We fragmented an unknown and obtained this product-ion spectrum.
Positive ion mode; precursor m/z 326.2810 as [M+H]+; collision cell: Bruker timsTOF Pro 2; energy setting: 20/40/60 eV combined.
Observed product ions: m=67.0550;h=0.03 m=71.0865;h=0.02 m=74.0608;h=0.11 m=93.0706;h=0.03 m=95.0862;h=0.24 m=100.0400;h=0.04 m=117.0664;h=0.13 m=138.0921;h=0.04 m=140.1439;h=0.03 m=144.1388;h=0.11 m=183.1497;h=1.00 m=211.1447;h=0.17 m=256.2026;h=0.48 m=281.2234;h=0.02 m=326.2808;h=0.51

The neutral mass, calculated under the [M+H]+ assumption, is 326.2810 - 1.0073 = 325.2737 Da.
Against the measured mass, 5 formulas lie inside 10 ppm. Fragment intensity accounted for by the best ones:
C18H35N3O2 +2.4 ppm, 100%
C11H32FN9O +7.2 ppm, 30%
C13H33F2N7 -8.7 ppm, 1%
C23H35N -9.9 ppm, 14%
C18H35N3O2 accounts for m/z 100.0400 as C4H6NO2+, something the runner-up C11H32FN9O cannot do.
Formula C18H35N3O2 matches the most product ion signal (+2.4 ppm, 3 rings plus double bonds).
The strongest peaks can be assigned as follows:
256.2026 C13H26N3O2+, loss of C5H10
211.1447 C11H19N2O2+, loss of C7H17N
183.1497 C10H19N2O+, loss of C8H17NO
117.0664 C4H9N2O2+, loss of C14H27N
95.0862 C7H11+, loss of C11H25N3O2
Cleavage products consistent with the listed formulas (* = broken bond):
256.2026 *OC1CN(C(=O)NC2CCC(CN(C)C)CC2)C1
183.1497 *C(=O)NC1CCC(CN(C)C)CC1
117.0664 *NC(=O)N1CC(O*)C1
95.0862 *CC1CCC(*)CC1
Conclusion: N-{4-[(dimethylamino)methyl]cyclohexyl}-3-[(2-methylbutan-2-yl)oxy]azetidine-1-carboxamide, C18H35N3O2, CCC(C)(C)OC1CN(C(=O)NC2CCC(CN(C)C)CC2)C1.
